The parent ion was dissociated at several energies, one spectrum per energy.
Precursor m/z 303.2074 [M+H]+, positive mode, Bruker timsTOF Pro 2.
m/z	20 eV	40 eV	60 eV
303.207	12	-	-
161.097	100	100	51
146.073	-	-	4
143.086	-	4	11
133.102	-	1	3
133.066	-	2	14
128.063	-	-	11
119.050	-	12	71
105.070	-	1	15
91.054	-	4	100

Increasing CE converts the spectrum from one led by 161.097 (C11H13O+) to one led by 91.054 (C7H7+).
- Candidate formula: C18H26N2O2
- Tentative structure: c1(CN2CCC(C(=O)NC)CC2)ccc2c(c1)CC(C)(C)O2
